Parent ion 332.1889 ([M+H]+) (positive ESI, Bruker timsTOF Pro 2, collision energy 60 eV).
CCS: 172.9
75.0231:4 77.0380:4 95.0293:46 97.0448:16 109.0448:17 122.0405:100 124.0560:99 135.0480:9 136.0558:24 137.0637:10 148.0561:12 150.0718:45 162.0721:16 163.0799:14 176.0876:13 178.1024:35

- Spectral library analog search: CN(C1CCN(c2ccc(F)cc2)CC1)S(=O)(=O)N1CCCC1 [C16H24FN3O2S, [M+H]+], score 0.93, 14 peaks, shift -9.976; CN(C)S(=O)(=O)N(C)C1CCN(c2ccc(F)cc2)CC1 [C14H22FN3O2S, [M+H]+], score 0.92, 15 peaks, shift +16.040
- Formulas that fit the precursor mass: C17H22FN5O (+2.4 ppm), C16H26FNO5 (+6.4 ppm), C14H26FN5OS (-7.8 ppm); 25 CHNOPSFCl formulas within 10 ppm
- Formula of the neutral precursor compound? C17H22FN5O
- Major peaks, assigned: 178.1024 C11H13FN+, 162.0721 C10H9FN+, 150.0718 C9H9FN+, 136.0558 C8H7FN+, 124.0560 C7H7FN+, 122.0405 C7H5FN+, 109.0448 C7H6F+, 95.0293 C6H4F+
- Which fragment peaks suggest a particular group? 109.0448 = fluorobenzyl
- Notes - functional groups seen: amide, aniline nitrogen, benzene ring, piperidine, aryl fluoride
- Deduced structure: C(=O)(CCn1cncn1)N(C)C1CCN(c2ccc(F)cc2)CC1
